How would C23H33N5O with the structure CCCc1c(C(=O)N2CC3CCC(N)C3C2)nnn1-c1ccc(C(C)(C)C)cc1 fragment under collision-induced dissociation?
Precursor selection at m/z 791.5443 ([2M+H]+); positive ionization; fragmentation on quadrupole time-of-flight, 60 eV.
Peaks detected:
<pre>
1) 127.1234 4.2 "C7H15N2+"
2) 186.0909 6.8
3) 242.1572 7.5
4) 261.1969 8.7
5) 368.2670 7.8
6) 396.2745 100.0 "C23H34N5O+"
</pre>
CCS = 287.2
